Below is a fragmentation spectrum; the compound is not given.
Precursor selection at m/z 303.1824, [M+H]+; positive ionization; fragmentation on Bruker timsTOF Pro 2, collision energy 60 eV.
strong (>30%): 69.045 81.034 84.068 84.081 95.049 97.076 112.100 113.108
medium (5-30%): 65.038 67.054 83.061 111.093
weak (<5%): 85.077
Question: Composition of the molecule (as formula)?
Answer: C16H22N4O2
Question: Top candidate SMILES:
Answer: CCN1CCN(C(=O)CCc2ccoc2)CC1c1ncc[nH]1
